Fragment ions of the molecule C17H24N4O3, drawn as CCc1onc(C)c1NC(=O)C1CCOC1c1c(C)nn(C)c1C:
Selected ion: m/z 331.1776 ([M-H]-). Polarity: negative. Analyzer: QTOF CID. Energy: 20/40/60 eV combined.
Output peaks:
96.034 [21]
124.028 [13]
125.073 [60]
137.036 [8]
149.108 [4]
152.060 [100]
160.062 [5]
175.089 [3]
187.087 [4]
205.098 [7]
233.130 [4]
257.176 [4]
260.142 [4]
287.186 [2]
290.151 [11]
331.178 [88]
CCS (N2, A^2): 181.8
